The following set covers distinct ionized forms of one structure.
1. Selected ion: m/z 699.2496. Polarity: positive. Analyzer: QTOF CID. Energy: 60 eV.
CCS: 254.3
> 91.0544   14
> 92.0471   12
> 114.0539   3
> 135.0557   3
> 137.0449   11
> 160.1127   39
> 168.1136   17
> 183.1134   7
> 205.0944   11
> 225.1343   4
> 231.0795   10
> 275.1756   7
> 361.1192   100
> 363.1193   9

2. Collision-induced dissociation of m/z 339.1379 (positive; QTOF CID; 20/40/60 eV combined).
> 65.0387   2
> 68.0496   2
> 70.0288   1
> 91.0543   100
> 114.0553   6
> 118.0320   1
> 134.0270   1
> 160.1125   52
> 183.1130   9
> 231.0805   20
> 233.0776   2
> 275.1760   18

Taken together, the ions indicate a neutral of 338.1302 from 699.2496 as [2M+Na]+, 338.1306 from 339.1379 as [M+H]+.
Formula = C16H22N2O4S
Fragments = from the [2M+Na]+ precursor, 361.1192 C16H22N2NaO4S+, 231.0795 C9H15N2O3S+, 205.0944 C9H14N2NaO2+, 92.0471 C4H7NNa+, 91.0544 C7H7+
Smiles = O=C(C1CCCN1S(=O)(=O)Cc1ccccc1)N1CCOCC1
Name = 4-(1-phenylmethanesulfonylpyrrolidine-2-carbonyl)morpholine
